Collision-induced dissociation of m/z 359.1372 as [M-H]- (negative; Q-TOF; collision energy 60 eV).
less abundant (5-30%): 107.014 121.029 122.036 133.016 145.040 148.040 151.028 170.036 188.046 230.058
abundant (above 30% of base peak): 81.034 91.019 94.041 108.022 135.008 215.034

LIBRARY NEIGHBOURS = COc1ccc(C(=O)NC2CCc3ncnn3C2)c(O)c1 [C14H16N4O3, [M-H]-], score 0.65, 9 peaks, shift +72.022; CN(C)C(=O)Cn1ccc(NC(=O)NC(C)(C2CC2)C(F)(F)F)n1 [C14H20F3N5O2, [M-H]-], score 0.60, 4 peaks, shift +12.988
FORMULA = C17H20N4O5
SMILES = COc1ccc(C(=O)Nc2ccn(CC(=O)N3CCOCC3)n2)c(O)c1
